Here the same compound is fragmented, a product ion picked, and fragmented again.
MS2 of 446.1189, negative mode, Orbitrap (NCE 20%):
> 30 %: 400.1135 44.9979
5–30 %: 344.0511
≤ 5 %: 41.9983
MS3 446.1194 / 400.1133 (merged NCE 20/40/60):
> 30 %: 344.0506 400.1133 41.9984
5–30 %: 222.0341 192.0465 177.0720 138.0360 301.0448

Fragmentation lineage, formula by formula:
C21H21FN3O5S-, minus CH2O2 gives C20H19FN3O3S-
1. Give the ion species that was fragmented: [M+HCOO]-
2. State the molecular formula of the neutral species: C20H20FN3O3S
3. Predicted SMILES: C(=O)(CCc1nc(-c2cccs2)no1)NC1CC(C)(C)Oc2cc(F)ccc21
